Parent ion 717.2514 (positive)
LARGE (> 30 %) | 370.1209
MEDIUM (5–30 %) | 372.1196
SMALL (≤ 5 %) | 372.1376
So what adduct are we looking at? [2M+Na]+. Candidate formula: C17H21N3O3S. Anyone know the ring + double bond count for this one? 9. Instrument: Bruker timsTOF Pro 2. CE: 20 eV. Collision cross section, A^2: 276.6.
